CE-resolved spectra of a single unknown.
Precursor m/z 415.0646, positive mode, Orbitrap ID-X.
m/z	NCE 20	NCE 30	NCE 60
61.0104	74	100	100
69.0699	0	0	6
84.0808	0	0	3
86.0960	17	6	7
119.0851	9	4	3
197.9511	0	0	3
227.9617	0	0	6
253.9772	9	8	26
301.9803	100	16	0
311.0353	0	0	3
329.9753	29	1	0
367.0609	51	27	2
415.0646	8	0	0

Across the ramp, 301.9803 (C12H10Cl2NO2S+) is the base peak at the low end and 61.0104 (C2H5S+) at the high end.
{"adduct": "[M+H]+", "fragments": "367.0609 C17H17Cl2N2O3+, 329.9753 C13H10Cl2NO3S+, 301.9803 C12H10Cl2NO2S+, 253.9772 C11H6Cl2NO2+, 86.0960 C5H12N+, 61.0104 C2H5S+", "formula": "C18H20Cl2N2O3S", "smiles": "CSCCC(C(=O)N1CCCCC1)N1C(=O)c2cc(Cl)c(Cl)cc2C1=O"}
